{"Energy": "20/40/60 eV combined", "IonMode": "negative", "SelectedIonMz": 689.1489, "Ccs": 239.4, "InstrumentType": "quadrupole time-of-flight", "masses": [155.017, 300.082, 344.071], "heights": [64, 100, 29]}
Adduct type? [2M-H]-
What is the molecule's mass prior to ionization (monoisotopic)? 345.0783
Candidate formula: C16H15N3O4S
Main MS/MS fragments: 344.071 C16H14N3O4S-, 155.017 C7H7O2S-
What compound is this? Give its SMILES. Cc1cc(NS(=O)(=O)c2ccc(CC(=O)O)cc2)cc2[nH]ncc12
